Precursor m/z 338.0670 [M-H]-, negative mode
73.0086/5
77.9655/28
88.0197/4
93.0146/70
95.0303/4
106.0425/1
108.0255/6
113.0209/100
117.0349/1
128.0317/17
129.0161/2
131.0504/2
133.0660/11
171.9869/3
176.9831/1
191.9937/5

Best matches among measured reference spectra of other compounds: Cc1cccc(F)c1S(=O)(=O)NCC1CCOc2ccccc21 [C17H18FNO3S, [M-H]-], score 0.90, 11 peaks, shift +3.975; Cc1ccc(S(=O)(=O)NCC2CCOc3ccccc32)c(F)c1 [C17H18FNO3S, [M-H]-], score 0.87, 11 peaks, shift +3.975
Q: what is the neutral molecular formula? C16H15F2NO3S
Which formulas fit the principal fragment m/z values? 133.0660 C9H9O-; 113.0209 C6H3F2-; 93.0146 C6H2F-; 77.9655 NO2S-; 73.0086 C6H-
Molecular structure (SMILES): O=S(=O)(NCC1CCOc2ccccc21)c1cc(F)ccc1F
Which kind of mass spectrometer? Bruker timsTOF Pro 2
Which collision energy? 60 eV
CCS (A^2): 174.1
